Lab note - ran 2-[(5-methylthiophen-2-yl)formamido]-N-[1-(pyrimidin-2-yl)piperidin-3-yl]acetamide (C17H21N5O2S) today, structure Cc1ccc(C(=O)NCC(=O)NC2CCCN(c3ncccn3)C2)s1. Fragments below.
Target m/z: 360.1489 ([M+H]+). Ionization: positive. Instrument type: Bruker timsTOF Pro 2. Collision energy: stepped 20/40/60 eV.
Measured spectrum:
97.011	4
108.056	8
125.007	100
134.072	15
154.033	3
162.104	63
179.130	22
182.028	7
189.114	2
360.150	67
Collision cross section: 178.4
